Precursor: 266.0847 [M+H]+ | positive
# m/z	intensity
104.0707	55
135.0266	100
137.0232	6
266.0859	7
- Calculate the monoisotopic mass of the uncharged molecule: 265.0773
- Chemical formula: C13H15NO3S
- For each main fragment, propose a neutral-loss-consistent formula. 137.0232 C7H5O3+; 135.0266 C8H7S+; 104.0707 C4H10NO2+
- Structure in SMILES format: CCN(CC(=O)O)C(=O)C1CSc2ccccc21
- State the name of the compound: 2-[1-(2,3-dihydro-1-benzothiophen-3-yl)-N-ethylformamido]acetic acid
- Which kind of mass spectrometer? Bruker timsTOF Pro 2
- Collision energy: 20 eV
- CCS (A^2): 154.8
